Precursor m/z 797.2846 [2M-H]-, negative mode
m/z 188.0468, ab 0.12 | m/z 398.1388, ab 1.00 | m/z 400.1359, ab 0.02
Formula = C20H22ClN5O2
Smiles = Cc1[nH]c2ccnn2c(=O)c1CC(=O)N1CCCN(c2ccccc2Cl)CC1
Name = 6-{2-[4-(2-chlorophenyl)-1,4-diazepan-1-yl]-2-oxoethyl}-5-methyl-4H,7H-pyrazolo[1,5-a]pyrimidin-7-one
Instrument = Bruker timsTOF Pro 2
Collision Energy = 20/40/60 eV combined
Ccs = 262.1
